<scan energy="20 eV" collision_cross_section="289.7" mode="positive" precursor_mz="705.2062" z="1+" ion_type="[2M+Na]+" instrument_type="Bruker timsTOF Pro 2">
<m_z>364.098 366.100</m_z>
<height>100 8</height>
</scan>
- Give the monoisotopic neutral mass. 341.1086
- Provide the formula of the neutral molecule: C19H19NO3S
- Main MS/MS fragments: 364.098 C19H19NNaO3S+
